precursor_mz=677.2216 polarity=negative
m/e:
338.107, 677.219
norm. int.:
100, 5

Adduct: [2M-H]-
Formula: C16H21NO5S
Fragments: 338.107 C16H20NO5S-
Instrument: Bruker timsTOF Pro 2
Collision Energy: 20 eV
Ccs: 237.6
